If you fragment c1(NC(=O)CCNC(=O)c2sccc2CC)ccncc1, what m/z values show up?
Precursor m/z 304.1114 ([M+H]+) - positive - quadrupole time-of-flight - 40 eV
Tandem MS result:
# INTENSE
95.061, 139.022
# MODERATE
96.045, 149.072
# FAINT
78.034, 111.026, 141.018
